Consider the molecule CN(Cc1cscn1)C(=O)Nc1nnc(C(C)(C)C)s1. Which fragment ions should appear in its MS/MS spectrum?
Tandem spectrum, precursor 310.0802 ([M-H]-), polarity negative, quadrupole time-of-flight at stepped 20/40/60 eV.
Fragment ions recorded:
| mz | height | Ion |
| ---: | ---: | ---: |
| 112.0104 | 20 | C4H4N2S- |
| 127.0340 | 100 | C5H7N2S- |
| 195.0347 | 22 | C7H7N4OS- |
| 310.0812 | 85 | C12H16N5OS2- |
